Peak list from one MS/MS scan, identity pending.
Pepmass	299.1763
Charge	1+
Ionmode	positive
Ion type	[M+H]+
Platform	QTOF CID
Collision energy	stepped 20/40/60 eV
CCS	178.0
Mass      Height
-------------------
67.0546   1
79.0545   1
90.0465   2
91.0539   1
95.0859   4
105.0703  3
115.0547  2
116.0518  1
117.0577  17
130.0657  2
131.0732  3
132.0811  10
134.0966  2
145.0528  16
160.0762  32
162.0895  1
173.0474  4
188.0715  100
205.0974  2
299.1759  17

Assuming [M+H]+, subtracting the adduct gives 299.1763 - 1.0073 = 298.1690 Da for the neutral.
The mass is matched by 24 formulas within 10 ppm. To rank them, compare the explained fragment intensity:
C18H22N2O2 +3.0 ppm, 98%
C9H24FN6O2P +2.6 ppm, 88%
C8H20F2N8O2 +4.3 ppm, 87%
C11H22N8S +0.7 ppm, 72%
C10H26N4O4S +5.2 ppm, 52%
Most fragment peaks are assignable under C18H22N2O2, so it is kept (+3.0 ppm, RDBE 9).
How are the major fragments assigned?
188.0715 C11H10NO2+, loss of C7H13N
173.0474 C10H7NO2+, loss of C8H16N
160.0762 C10H10NO+, loss of C8H13NO
145.0528 C9H7NO+, loss of C9H16NO
132.0811 C9H10N+, loss of C9H13NO2
117.0577 C8H7N+, loss of C10H16NO2
95.0859 C7H11+, loss of C11H12N2O2
Suggested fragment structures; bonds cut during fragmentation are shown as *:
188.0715 *C(=O)c1ccc2c(c1)NC(=O)C2(C)C
160.0762 *c1ccc2c(c1)NC(=O)C2(C)C
95.0859 *CC1(C2CC2)CC1
So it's CC1(C)C(=O)Nc2cc(C(=O)NCC3(C4CC4)CC3)ccc21, which fits C18H22N2O2.
